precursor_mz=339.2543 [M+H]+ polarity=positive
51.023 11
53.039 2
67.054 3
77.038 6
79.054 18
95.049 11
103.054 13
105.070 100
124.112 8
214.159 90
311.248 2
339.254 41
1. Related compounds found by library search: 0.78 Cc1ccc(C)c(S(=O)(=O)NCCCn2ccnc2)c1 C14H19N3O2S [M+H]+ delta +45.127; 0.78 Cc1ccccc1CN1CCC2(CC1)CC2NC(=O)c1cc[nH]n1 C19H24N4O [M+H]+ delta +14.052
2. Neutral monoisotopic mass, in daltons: 338.2470
3. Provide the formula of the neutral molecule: C21H30N4
4. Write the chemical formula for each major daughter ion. 214.159 C15H20N+, 105.070 C8H9+, 103.054 C8H7+, 79.054 C6H7+, 51.023 C4H3+
5. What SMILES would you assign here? CC(C)(C)c1cn(C2CC3CCC(C2)N3CCc2ccccc2)nn1
6. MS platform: Orbitrap ID-X, MSn scans merged into one pseudo-MS2
7. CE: NCE 20/30/40/60 merged
